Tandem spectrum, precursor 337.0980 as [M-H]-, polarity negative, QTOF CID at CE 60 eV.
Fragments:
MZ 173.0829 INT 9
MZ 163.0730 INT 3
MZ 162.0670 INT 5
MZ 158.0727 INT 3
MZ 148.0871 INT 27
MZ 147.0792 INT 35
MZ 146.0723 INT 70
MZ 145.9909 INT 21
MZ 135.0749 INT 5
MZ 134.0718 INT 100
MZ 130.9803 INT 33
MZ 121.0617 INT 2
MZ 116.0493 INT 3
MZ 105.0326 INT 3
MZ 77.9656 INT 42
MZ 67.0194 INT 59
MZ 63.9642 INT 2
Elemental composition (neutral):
C14H18N4O4S
Proper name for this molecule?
3-cyclopropyl-5-[(2S,4R)-1-(furan-2-sulfonyl)-4-methoxypyrrolidin-2-yl]-1H-1,2,4-triazole
Elucidated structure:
COC1CC(c2nc(C3CC3)n[nH]2)N(S(=O)(=O)c2ccco2)C1
